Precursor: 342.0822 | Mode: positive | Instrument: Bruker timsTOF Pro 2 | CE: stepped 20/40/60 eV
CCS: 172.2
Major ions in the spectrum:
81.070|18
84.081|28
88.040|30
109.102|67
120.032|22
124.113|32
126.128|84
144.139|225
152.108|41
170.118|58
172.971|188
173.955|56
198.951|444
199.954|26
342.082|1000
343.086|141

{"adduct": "[M+H]+", "formula": "C14H20BrN3O2", "smiles": "CC1(C)CC(O)CCN(C(=O)Nc2ccncc2Br)C1"}
